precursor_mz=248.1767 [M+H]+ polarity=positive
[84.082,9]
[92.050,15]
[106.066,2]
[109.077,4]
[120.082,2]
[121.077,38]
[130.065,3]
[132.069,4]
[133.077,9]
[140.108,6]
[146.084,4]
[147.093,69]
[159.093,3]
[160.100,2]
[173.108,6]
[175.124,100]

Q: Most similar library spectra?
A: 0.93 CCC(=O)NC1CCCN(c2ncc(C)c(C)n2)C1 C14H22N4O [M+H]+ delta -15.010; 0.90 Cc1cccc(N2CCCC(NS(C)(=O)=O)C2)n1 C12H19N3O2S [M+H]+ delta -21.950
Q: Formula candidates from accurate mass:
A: C11H22FN3O2 (-0.7 ppm), C12H26NO2P (-2.8 ppm), C13H26ClNO (-3.5 ppm), C14H21N3O (+3.9 ppm), C11H25N3OS (-9.7 ppm)
Q: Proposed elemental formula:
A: C14H21N3O
Q: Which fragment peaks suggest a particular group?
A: 84.082 = tetrahydropyridinium (piperidine type)
Q: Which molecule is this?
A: N-[1-(6-methylpyridin-2-yl)piperidin-3-yl]propanamide
Q: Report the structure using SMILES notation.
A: CCC(=O)NC1CCCN(c2cccc(C)n2)C1
Q: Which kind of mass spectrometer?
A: Bruker timsTOF Pro 2
Q: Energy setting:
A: 40 eV
